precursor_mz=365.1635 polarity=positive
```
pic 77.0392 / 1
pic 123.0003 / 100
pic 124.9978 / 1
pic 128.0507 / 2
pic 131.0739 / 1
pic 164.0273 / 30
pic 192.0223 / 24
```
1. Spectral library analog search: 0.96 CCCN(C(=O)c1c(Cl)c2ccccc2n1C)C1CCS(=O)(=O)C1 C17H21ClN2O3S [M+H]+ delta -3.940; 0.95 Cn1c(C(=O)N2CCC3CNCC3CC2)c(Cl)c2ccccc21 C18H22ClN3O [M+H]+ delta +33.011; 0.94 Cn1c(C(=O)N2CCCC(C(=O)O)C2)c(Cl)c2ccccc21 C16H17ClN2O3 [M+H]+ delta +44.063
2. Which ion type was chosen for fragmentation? [M+H]+
3. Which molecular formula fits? C19H25ClN2O3
4. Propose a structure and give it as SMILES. CCOC1CC(CO)(NC(=O)c2c(Cl)c3ccccc3n2C)C1(C)C
5. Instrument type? Bruker timsTOF Pro 2
6. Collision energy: 60 eV
7. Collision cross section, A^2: 183.8
